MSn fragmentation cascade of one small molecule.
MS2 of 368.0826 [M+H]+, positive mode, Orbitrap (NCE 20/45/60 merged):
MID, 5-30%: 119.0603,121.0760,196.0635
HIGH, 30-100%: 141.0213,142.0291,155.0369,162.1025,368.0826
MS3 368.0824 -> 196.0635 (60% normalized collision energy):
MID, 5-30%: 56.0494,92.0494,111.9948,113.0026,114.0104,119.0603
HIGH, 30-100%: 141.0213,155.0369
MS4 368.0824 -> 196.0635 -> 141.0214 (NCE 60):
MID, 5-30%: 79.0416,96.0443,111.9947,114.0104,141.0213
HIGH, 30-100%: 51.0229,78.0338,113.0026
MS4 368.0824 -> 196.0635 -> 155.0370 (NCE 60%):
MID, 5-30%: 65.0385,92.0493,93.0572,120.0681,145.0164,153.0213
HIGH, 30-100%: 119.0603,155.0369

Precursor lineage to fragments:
C16H19ClN3O3S+ -(C7H8O3S)-> C9H11ClN3+ -(C3H5N)-> C6H6ClN2+
C16H19ClN3O3S+ -(C7H8O3S)-> C9H11ClN3+ -(C2H3N)-> C7H8ClN2+
1. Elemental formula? C16H18ClN3O3S
2. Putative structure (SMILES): COc1ccc(S(=O)(=O)N2CCN(c3ccncc3Cl)CC2)cc1
